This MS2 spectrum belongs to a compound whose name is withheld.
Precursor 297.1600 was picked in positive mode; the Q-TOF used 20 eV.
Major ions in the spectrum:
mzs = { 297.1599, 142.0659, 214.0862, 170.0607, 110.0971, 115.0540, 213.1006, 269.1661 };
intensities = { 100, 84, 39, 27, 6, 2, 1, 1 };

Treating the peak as [M+H]+ leaves a neutral of 297.1600 - 1.0073 = 296.1527 Da.
formula_candidates=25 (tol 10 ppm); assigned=C18H20N2O2; error=+0.8 ppm; rdbe=10
How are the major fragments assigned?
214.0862 C13H12NO2+, loss of C5H9N
170.0607 C11H8NO+, loss of C7H13NO
142.0659 C10H8N+, loss of C8H13NO2
110.0971 C7H12N+, loss of C11H9NO2
Portions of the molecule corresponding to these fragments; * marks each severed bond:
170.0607 *C(=O)C1(c2ccc(C#N)cc2)CC1
142.0659 *C1(c2ccc(C#N)cc2)CC1
Record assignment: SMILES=N#Cc1ccc(C2(C(=O)N3CCOC(C4CC4)C3)CC2)cc1; formula=C18H20N2O2
